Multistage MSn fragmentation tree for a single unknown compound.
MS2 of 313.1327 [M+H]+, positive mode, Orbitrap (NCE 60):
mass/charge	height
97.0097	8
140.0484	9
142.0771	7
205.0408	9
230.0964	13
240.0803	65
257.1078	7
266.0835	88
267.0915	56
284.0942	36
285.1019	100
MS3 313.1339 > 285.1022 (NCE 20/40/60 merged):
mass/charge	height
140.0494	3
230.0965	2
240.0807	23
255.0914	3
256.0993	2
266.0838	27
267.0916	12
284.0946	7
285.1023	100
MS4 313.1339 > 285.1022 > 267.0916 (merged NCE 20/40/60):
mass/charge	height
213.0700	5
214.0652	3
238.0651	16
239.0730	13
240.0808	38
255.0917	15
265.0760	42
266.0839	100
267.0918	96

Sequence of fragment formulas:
C21H17N2O+ -(C2H4)-> C19H13N2O+ -(H2O)-> C19H11N2+
FORMULA	C21H16N2O
SMILES	c1cccc(-c2c(C#N)c(OCC)nc3c2Cc2ccccc2-3)c1
